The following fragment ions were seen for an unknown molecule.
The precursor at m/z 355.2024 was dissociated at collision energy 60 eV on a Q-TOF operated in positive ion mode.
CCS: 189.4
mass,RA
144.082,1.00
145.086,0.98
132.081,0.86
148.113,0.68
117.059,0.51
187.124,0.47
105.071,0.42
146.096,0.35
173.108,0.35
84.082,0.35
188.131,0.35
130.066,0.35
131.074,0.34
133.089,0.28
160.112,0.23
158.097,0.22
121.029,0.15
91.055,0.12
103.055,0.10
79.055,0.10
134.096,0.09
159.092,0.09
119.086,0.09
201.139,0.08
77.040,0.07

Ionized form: [M+H]+. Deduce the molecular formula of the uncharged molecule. C21H26N2O3. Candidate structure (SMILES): Cc1cccc(N2CCN(CCOc3ccccc3C(=O)O)CC2)c1C.
